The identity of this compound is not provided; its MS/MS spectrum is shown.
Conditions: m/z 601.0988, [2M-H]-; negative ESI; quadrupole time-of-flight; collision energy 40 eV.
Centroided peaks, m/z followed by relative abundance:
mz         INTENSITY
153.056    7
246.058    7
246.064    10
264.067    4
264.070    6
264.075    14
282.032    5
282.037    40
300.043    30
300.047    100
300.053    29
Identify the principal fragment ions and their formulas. 300.047 C13H15ClNO3S-, 264.070 C13H14NO3S-, 153.056 C8H9O3-
Which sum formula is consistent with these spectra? C13H16ClNO3S
Degree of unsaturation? 6
Substructures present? carboxylic acid, amide, thiophene, aryl chloride
Annotation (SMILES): O=C(O)C1CCC(C(=O)NCc2ccc(Cl)s2)CC1
